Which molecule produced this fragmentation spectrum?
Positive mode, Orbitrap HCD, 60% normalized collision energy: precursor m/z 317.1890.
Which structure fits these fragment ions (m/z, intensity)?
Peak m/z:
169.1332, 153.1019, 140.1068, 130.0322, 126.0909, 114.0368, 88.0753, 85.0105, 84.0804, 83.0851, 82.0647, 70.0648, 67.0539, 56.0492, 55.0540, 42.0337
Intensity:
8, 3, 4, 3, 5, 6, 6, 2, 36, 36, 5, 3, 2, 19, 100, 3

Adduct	[M+H]+
Formula	C15H28N2O3S
Groups	tertiary amine, sulfonamide, piperidine, morpholine
Smiles	O=S(=O)(C1CCCCC1)N1CCC(N2CCOCC2)CC1
